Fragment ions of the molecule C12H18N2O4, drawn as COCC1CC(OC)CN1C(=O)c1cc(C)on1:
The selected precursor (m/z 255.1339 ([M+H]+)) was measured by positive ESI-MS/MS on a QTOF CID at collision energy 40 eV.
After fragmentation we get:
#peak_mz  Height  Ion
80.050  5  C5H6N+
82.065  3  C5H8N+
84.045  3  C4H6NO+
97.065  5  C6H9O+
108.045  15  C6H6NO+
110.024  100  C5H4NO2+
123.055  3  C6H7N2O+
165.066  2  C8H9N2O2+
191.083  3  C10H11N2O2+
223.108  5  C11H15N2O3+
